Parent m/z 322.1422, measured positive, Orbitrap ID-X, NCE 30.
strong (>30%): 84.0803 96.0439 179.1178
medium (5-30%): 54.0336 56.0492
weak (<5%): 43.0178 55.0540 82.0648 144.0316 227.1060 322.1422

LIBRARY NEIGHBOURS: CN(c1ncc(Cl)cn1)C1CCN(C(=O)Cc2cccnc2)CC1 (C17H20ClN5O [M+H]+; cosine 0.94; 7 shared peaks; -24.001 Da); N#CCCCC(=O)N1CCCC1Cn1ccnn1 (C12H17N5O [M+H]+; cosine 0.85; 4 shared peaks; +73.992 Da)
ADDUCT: [M+H]+
CANDIDATE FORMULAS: C15H28ClNS2 (-0.8 ppm), C15H20ClN5O (-2.2 ppm), C18H18F3NO (+2.7 ppm), C16H23N3S2 (+4.9 ppm); 23 CHNOPSFCl formulas within 5 ppm
FORMULA: C15H20ClN5O
PRECURSOR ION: C15H21ClN5O+
FRAGMENTS: 179.1178 C10H15N2O+, 96.0439 C5H6NO+, 84.0803 C5H10N+
